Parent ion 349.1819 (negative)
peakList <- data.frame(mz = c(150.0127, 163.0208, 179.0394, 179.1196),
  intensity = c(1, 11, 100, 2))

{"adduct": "[M-H]-", "candidate_formulas": "C18H29F3OS (+0.2 ppm), C16H26N6OS (+0.8 ppm), C8H22F4N10O (-6.4 ppm); 41 CHNOPSFCl formulas within 10 ppm", "formula": "C16H26N6OS", "fragments": "179.0394 C7H7N4S-", "groups": "tertiary amine; urea; thiophene", "smiles": "CC(C)CC(CN(C)C)NC(=O)NCc1nc(-c2cccs2)n[nH]1", "instrument": "Bruker timsTOF Pro 2", "collision_energy": "40 eV", "ccs": "188.4"}
